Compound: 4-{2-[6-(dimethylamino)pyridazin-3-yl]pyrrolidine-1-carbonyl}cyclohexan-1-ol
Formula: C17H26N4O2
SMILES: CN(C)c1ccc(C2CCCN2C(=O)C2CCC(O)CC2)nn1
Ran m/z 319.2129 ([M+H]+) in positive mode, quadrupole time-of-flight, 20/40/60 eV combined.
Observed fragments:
Product m/z Relative %
=======================
132.0685    9
133.0759    13
161.0951    18
176.1190    100
193.1459    20
319.2138    100
CCS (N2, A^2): 181.6
